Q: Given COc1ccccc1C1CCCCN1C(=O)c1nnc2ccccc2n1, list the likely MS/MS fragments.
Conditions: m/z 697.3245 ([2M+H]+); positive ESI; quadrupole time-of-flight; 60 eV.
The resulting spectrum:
tall (>30%): 121.065,175.062,175.112,187.062,349.166
medium (5-30%): 91.055,158.036,241.109
